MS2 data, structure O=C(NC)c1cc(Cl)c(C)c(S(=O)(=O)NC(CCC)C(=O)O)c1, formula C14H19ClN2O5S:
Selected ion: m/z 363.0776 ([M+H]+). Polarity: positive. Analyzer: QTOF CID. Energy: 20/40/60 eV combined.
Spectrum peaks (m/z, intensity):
- DOMINANT (over 30%): 77.040 [C6H5+] 113.016 123.000 [C7H4Cl+] 150.994 [C8H4ClO+] 182.038 [C9H9ClNO+] 317.077 [C13H18ClN2O3S+] 319.090 [C13H20ClN2O3S+]
- INTERMEDIATE (5 to 30%): 98.997 125.020 138.993 139.006 140.004 152.002 [C3H6NO4S+] 154.043 [C8H9ClN+] 164.026 171.974 [C7H5ClOS+] 205.042 222.067 318.073 332.034
CCS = 185.0
